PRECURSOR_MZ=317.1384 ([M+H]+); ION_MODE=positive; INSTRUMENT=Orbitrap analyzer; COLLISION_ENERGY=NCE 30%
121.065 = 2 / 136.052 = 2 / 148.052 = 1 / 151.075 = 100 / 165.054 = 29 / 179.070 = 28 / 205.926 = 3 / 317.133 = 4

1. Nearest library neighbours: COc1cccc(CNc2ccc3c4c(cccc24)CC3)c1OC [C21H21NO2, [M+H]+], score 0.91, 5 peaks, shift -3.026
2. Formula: C18H20O5
3. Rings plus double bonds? 9
4. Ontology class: Phenylpropanoids and polyketides > Stilbenes
5. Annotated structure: COc1ccc(CC(=O)c2ccc(OC)c(OC)c2)cc1OC
